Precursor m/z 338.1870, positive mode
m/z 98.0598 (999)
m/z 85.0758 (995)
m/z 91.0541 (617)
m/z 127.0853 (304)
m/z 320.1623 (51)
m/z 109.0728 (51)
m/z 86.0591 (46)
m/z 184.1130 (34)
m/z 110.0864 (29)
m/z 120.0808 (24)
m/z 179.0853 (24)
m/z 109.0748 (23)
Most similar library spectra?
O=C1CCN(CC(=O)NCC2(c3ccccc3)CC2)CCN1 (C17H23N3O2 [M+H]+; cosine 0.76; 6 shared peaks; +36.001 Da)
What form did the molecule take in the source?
[M+H]+
What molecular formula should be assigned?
C20H23N3O2
Which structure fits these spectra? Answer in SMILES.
O=C1CCN(CC(=O)N(Cc2ccccc2)c2ccccc2)CCN1
Record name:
N-benzyl-2-(5-oxo-1,4-diazepan-1-yl)-N-phenylacetamide
Which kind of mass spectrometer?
Bruker timsTOF Pro 2
CE:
40 eV
CCS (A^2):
188.2
